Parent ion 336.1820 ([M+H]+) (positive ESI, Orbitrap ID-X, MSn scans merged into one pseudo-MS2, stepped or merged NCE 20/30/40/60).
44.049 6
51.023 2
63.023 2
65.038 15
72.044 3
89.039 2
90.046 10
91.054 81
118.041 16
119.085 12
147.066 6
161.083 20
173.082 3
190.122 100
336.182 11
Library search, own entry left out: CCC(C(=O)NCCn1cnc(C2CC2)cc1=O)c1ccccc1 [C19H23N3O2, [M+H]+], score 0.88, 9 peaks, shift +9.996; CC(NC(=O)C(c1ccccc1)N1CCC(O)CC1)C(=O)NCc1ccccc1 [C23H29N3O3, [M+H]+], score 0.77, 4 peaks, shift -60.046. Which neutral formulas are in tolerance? C19H21N5O (+0.3 ppm), C15H26FNO6 (+0.9 ppm), C19H29NS2 (+1.7 ppm); 14 CHNOPSFCl formulas within 5 ppm. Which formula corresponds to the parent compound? C19H21N5O. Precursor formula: C19H22N5O+. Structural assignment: CCC(C(=O)NCCn1ccc(-c2cnccn2)n1)c1ccccc1.
